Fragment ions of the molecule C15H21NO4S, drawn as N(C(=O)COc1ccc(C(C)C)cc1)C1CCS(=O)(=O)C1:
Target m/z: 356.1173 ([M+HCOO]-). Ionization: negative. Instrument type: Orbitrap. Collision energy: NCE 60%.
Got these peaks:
# Low abundance
64.9696 [HO2S-]
# Less abundant
160.1123 [C11H14N-], 188.1434 [C13H18N-], 192.1020 [C11H14NO2-]
# Abundant
44.9976, 63.9618 [O2S-], 78.9853 [CH3O2S-], 134.0967 [C9H12N-], 135.0807 [C9H11O-]
